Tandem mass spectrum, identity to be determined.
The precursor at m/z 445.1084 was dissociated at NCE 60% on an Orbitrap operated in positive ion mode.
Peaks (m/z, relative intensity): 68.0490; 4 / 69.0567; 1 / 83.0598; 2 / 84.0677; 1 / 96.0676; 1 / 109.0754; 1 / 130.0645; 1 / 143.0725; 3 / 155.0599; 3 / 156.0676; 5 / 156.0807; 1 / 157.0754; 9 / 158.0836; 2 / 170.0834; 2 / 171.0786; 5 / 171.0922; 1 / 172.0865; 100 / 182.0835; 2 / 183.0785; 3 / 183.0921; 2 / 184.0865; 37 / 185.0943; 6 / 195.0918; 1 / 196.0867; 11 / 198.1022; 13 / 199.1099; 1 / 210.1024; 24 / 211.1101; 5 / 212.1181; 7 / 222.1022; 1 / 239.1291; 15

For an [M+H]+ ion, the uncharged species has mass 445.1084 - 1.0073 = 444.1011 Da.
Considering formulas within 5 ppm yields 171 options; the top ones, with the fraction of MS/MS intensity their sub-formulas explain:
C18H19ClF2N4O5 -0.2 ppm, 100%
C22H14ClFN8 -0.6 ppm, 100%
C24H17ClF4N2 -1.2 ppm, 100%
C21H21ClN4O3S -2.6 ppm, 100%
Candidates C21H21ClN4O3S and C22H14ClFN8 explain the spectrum equally; C21H21ClN4O3S is correct (-2.6 ppm, RDBE 13).
The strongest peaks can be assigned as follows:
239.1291 C14H15N4+, loss of C7H7ClO3S
212.1181 C13H14N3+, loss of C8H8ClNO3S
210.1024 C13H12N3+, loss of C8H10ClNO3S
198.1022 C12H12N3+, loss of C9H10ClNO3S
196.0867 C12H10N3+, loss of C9H12ClNO3S
184.0865 C11H10N3+, loss of C10H12ClNO3S
172.0865 C10H10N3+, loss of C11H12ClNO3S
Bond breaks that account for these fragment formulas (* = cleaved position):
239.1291 *N1CCN(c2ccc(-c3ccccc3)nn2)CC1
172.0865 *N(*)c1ccc(-c2ccccc2)nn1
Correct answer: COc1ccc(Cl)cc1S(=O)(=O)N1CCN(c2ccc(-c3ccccc3)nn2)CC1 with formula C21H21ClN4O3S
